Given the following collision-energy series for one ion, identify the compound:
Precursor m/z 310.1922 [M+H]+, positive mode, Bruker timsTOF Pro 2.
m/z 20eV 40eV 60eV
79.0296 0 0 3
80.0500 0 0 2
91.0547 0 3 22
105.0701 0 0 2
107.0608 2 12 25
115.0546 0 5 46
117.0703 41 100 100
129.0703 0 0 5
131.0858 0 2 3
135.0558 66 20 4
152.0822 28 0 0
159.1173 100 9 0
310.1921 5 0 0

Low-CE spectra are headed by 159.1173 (C12H15+); high-CE spectra are headed by 117.0703 (C9H9+).
Q: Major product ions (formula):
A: 159.1173 C12H15+; 152.0822 C7H10N3O+; 135.0558 C7H7N2O+; 117.0703 C9H9+; 115.0546 C9H7+; 107.0608 C6H7N2+; 91.0547 C7H7+
Q: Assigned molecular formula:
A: C19H23N3O
Q: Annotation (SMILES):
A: CC1CCCc2ccccc2C1NC(=O)CCc1cnccn1
